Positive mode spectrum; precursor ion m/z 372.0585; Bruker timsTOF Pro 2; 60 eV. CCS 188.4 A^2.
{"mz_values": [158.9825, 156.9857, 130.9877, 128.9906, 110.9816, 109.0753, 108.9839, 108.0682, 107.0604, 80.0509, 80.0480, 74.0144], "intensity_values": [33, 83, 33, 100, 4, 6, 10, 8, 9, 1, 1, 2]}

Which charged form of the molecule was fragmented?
[M+H]+
Theoretical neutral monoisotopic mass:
371.0507
Write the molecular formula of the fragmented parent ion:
C15H16ClFN3O3S+
Note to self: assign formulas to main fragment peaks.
128.9906 C6H3ClF+, 109.0753 C6H9N2+, 108.9839 C6H2Cl+, 108.0682 C6H8N2+, 107.0604 C6H7N2+
Which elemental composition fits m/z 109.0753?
C6H9N2+
What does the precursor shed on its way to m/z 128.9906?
C9H13N3O3S
Formula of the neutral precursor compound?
C15H15ClFN3O3S
double_bond_equivalents:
9
Identify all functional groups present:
amide; benzene ring; pyrazole; aryl fluoride; aryl chloride
Tentative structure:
Cn1cc(C2CS(=O)(=O)CCN2C(=O)c2ccc(Cl)c(F)c2)cn1
